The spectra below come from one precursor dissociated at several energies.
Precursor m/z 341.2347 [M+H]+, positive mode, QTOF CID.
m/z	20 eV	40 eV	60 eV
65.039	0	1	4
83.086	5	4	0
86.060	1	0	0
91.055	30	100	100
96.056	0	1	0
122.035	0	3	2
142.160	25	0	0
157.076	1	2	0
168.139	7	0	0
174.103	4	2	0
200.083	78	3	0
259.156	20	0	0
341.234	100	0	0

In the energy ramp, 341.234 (C20H29N4O+) starts as the base peak and 91.055 (C7H7+) ends as it.
1. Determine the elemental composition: C20H28N4O
2. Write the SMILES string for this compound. C1CCCC(N(CCC)C(=O)Nc2cnn(Cc3ccccc3)c2)C1
